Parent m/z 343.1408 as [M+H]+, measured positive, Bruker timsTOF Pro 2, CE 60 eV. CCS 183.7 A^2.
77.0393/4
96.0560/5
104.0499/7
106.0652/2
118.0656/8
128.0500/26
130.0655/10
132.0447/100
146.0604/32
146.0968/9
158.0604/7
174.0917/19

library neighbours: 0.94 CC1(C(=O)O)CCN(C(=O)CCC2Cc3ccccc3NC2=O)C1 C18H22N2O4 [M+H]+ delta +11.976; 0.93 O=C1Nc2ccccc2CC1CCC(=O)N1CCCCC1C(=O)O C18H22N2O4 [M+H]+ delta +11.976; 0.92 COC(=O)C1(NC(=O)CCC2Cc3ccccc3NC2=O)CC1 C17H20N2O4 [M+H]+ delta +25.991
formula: C17H18N4O4
precursor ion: C17H19N4O4+
fragments: 174.0917 C11H12NO+, 146.0604 C9H8NO+, 132.0447 C8H6NO+, 130.0655 C9H8N+, 128.0500 C9H6N+
groups: carboxylic acid; amide; lactam; benzene ring; pyrazole
smiles: O=C(O)Cn1ccc(NC(=O)CCC2Cc3ccccc3NC2=O)n1
